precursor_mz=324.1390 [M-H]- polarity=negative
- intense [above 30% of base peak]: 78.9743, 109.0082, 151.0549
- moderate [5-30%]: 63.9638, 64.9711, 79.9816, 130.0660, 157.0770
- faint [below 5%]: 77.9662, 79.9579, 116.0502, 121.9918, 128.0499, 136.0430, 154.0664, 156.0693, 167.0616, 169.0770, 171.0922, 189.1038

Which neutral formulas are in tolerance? C15H23N3O3S (+0.8 ppm), C14H28ClNO3S (-4.8 ppm), C11H22F2N5O2P (-5.0 ppm); 36 CHNOPSFCl formulas within 10 ppm. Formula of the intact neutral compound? C15H23N3O3S. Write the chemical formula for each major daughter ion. 157.0770 C10H9N2-, 151.0549 C4H11N2O2S-, 78.9743 HNO2S-, 64.9711 HO2S-, 63.9638 O2S-. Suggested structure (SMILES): CC(C)N(C)S(=O)(=O)NC(CO)Cc1c[nH]c2ccccc12. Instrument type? Bruker timsTOF Pro 2. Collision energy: 40 eV. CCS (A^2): 178.1.
